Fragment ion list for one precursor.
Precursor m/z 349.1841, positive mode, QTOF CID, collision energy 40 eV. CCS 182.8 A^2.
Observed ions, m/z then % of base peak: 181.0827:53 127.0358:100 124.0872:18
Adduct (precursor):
[M+H]+
State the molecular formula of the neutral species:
C18H22F2N4O
Elucidated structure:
c1nc(CCCNC(=O)C2(c3ccc(F)cc3F)CCCC2)n(C)n1
